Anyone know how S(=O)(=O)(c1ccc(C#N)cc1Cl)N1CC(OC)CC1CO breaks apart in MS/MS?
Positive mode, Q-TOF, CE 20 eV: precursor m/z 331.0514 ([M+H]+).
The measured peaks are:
strong (>30%): 113.084 [C6H11NO+] 281.015 [C12H10ClN2O2S+]
medium (5-30%): 80.050 [C5H6N+] 98.060 [C5H8NO+] 99.068 [C5H9NO+] 128.071 [C6H10NO2+] 199.957 [C7H3ClNO2S+] 313.041 [C13H14ClN2O3S+]
weak (<5%): 68.050 [C4H6N+] 82.066 [C5H8N+] 83.074 [C5H9N+] 228.986 254.999 [C10H8ClN2O2S+] 299.025 [C12H12ClN2O3S+] 331.051 [C13H16ClN2O4S+]
